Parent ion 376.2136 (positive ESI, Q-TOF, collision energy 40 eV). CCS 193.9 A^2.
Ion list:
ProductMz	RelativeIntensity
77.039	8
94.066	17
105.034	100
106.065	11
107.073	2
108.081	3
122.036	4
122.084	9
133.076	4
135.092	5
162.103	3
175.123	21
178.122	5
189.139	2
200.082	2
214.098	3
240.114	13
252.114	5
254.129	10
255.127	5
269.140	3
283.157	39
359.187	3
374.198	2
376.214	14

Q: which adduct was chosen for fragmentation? [M+H]+. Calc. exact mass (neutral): 375.2059. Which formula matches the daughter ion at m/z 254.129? C15H16N3O+. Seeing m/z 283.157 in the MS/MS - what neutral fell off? C6H7N. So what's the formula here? C22H25N5O. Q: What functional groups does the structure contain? amide; tertiary amine; benzene ring; pyridine; piperidine; pyrazole. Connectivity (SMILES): Cc1cc(CN2CCCC(c3n[nH]cc3NC(=O)c3ccccc3)C2)ccn1. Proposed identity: N-(3-{1-[(2-methylpyridin-4-yl)methyl]piperidin-3-yl}-1H-pyrazol-4-yl)benzamide.
